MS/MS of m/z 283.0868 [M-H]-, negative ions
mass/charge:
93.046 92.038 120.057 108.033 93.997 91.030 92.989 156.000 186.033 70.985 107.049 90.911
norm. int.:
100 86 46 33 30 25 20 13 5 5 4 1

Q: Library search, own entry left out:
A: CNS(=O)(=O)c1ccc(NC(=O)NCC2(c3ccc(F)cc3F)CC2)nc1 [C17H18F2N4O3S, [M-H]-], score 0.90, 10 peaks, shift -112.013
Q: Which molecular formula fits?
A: C11H16N4O3S
Q: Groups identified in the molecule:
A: sulfonamide; urea; pyridine
Q: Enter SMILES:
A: CNS(=O)(=O)c1ccc(NC(=O)NC2CCC2)nc1
Q: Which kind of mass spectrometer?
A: Bruker timsTOF Pro 2
Q: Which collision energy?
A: 60 eV
